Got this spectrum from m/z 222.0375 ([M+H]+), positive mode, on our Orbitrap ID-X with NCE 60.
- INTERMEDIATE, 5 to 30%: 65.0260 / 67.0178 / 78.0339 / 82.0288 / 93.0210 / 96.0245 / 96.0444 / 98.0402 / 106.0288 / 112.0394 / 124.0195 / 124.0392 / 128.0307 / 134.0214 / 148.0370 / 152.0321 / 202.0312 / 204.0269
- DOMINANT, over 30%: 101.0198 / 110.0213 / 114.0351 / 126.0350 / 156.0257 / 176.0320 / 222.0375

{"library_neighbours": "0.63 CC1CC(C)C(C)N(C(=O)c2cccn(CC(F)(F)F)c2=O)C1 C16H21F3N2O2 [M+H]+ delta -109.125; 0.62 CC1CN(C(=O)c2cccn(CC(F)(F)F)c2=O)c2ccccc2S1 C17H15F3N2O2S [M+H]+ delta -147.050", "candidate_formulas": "C8H6F3NO3 (+1.1 ppm), C5H11Cl2F2N3 (+1.9 ppm), C6H11N3O2S2 (+4.3 ppm); 6 CHNOPSFCl formulas within 5 ppm", "formula": "C8H6F3NO3", "fragments": "176.0320 C7H5F3NO+; 156.0257 C7H4F2NO+; 128.0307 C6H4F2N+", "name": "2-Oxo-1-(2,2,2-trifluoroethyl)-1,2-dihydropyridine-3-carboxylic acid", "smiles": "O=C(O)c1cccn(CC(F)(F)F)c1=O"}
